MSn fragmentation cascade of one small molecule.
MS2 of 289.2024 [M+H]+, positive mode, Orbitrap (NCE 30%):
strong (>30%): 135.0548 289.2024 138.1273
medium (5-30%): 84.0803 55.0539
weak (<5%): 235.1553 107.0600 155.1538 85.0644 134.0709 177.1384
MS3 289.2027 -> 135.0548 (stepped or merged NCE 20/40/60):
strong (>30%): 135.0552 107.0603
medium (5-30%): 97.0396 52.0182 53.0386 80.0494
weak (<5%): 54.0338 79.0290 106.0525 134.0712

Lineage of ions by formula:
C16H25N4O+ -(C9H18N2)-> C7H7N2O+
What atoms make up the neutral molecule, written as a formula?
C16H24N4O
Please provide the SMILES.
O=C(CCc1cnccn1)NC1CCN(CC2CC2)CC1
